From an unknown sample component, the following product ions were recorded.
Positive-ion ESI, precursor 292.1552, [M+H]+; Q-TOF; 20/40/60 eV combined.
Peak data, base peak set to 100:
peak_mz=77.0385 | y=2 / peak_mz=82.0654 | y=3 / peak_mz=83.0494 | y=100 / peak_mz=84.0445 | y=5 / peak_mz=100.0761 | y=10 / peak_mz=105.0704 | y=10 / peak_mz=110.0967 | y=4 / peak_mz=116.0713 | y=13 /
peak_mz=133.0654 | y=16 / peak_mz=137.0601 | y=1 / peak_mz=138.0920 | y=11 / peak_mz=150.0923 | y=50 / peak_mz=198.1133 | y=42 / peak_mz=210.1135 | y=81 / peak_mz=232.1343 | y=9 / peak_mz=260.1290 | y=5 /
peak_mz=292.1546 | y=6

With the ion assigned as [M+H]+, the free molecule has mass 292.1552 - 1.0073 = 291.1479.
Note: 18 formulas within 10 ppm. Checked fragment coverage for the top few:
C9H21N7O2S +0.6 ppm, 94%
C16H21NO4 +3.0 ppm, 100%
C14H23F2NOS +3.7 ppm, 89%
C10H22N5O3P +6.5 ppm, 95%
C9H18FN7O3 +8.3 ppm, 94%
Result: C16H21NO4 explains the most MS/MS signal at +3.0 ppm, RDBE 7.
With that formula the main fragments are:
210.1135 C11H16NO3+, loss of C5H6O
198.1133 C10H16NO3+, loss of C6H6O
150.0923 C9H12NO+, loss of C7H10O3
138.0920 C8H12NO+, loss of C8H10O3
133.0654 C9H9O+, loss of C7H13NO3
116.0713 C5H10NO2+, loss of C11H12O2
105.0704 C8H9+, loss of C8H13NO4
100.0761 C5H10NO+, loss of C11H12O3
83.0494 C5H7O+, loss of C11H15NO3
Candidate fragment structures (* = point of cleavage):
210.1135 *NC(C)(COc1ccccc1)C(=O)OC
198.1133 *CC(C)(NC(=O)C1CC1C)C(=O)OC
150.0923 *NC(*)(C)COc1ccccc1
138.0920 *CC(*)(C)NC(=O)C1CC1C
The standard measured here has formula C16H21NO4 and structure O=C(NC(C)(COc1ccccc1)C(=O)OC)C1CC1C.
Any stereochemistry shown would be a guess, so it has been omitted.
